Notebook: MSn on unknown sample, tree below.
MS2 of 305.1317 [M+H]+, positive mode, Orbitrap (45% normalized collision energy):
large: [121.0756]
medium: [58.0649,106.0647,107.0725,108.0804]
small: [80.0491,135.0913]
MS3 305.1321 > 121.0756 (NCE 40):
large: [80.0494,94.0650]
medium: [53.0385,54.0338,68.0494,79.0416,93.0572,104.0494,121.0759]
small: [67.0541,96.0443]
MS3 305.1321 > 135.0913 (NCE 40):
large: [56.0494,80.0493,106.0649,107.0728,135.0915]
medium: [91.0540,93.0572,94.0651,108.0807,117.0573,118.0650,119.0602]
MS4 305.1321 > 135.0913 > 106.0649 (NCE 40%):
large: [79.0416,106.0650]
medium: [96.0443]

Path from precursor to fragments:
C16H21N2O2S+ -(C9H12O2S)-> C7H9N2+
C16H21N2O2S+ -(C8H10O2S)-> C8H11N2+ -(CH3N)-> C7H8N+
Formula: C16H20N2O2S
Smiles: Cc1ccc(C)c(S(=O)(=O)N(C)C(C)c2cccnc2)c1
